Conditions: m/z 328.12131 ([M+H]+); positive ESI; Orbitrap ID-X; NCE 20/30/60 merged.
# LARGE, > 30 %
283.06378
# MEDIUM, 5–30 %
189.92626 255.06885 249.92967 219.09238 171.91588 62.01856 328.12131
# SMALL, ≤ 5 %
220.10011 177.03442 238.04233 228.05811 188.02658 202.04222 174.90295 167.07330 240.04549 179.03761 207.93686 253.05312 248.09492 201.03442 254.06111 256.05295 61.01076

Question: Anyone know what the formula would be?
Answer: C18H18ClN3O
Question: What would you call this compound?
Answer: desethylamodiaquine
Question: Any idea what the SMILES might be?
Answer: CCNCc1cc(Nc2ccnc3cc(Cl)ccc23)ccc1O
